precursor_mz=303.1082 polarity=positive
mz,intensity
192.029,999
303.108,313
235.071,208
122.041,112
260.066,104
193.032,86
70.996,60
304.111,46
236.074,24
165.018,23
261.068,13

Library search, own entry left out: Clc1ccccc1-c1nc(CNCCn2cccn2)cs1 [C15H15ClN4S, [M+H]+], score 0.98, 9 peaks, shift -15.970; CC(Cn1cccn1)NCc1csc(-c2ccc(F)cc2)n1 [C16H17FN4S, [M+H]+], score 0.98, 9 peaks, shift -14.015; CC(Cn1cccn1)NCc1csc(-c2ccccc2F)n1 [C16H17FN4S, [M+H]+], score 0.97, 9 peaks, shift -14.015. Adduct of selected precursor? [M+H]+. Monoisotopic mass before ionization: 302.1001. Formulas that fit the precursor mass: C11H18ClF3N2O2 (+0.1 ppm), C15H15FN4S (+2.6 ppm), C13H17F2N2O2P (+4.5 ppm), C11H15FN4O5 (-5.7 ppm), C10H18N6OS2 (+8.5 ppm); 48 CHNOPSFCl formulas within 10 ppm. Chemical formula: C15H15FN4S. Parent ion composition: C15H16FN4S+. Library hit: {[2-(4-fluorophenyl)-1,3-thiazol-4-yl]methyl}[2-(1H-pyrazol-1-yl)ethyl]amine. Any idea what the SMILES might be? Fc1ccc(-c2nc(CNCCn3cccn3)cs2)cc1. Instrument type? Bruker timsTOF Pro 2. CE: stepped 20/40/60 eV. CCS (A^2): 171.0.
